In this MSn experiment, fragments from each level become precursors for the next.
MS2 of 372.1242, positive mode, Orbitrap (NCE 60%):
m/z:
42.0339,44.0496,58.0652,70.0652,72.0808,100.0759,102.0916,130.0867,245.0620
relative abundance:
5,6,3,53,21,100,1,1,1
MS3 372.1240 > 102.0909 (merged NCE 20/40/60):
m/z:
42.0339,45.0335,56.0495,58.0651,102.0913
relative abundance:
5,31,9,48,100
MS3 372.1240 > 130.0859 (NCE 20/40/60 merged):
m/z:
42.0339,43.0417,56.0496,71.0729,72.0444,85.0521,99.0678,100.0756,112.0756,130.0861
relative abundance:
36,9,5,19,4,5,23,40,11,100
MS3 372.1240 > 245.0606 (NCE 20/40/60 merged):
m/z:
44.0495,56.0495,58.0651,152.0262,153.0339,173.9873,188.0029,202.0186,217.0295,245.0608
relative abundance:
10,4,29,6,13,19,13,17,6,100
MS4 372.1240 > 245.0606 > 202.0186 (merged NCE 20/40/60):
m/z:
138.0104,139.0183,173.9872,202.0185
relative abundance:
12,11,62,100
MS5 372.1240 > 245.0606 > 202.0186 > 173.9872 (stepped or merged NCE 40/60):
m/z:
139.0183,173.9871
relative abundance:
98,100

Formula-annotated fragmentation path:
C17H24Cl2N3O2+ -(C12H12Cl2N2O)-> C5H12NO+
C17H24Cl2N3O2+ -(C11H12Cl2N2)-> C6H12NO2+
C17H24Cl2N3O2+ -(C6H9NO2)-> C11H15Cl2N2+ -(C2H5N)-> C9H10Cl2N+ -(C2H4)-> C7H6Cl2N+
{"adduct": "[M+H]+", "formula": "C17H23Cl2N3O2", "smiles": "CN1CCOC(C(=O)N2CCCN(c3ccc(Cl)c(Cl)c3)CC2)C1"}
